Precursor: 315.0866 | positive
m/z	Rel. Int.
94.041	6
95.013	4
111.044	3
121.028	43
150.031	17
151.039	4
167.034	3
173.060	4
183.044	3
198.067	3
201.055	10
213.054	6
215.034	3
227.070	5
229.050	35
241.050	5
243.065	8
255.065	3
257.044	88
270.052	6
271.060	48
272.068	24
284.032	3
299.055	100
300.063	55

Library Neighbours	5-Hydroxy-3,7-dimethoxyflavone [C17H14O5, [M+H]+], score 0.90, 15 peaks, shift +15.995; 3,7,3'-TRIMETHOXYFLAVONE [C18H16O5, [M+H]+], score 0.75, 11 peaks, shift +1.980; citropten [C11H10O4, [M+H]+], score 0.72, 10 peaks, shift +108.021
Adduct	[M+H]+
Candidate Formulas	C17H14O6 (+0.9 ppm), C11H20Cl2N2O4 (-2.2 ppm), C10H17ClF2N4OS (+4.3 ppm); 31 CHNOPSFCl formulas within 5 ppm
Formula	C17H14O6
Precursor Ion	C17H15O6+
Class	Phenylpropanoids and polyketides > Flavonoids
Np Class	Shikimates and Phenylpropanoids > Flavonoids
Name	Kumatakenin
Smiles	c1(-c2ccc(O)cc2)oc2cc(OC)cc(O)c2c(=O)c1OC
Instrument	Orbitrap ID-X
Collision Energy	NCE 60
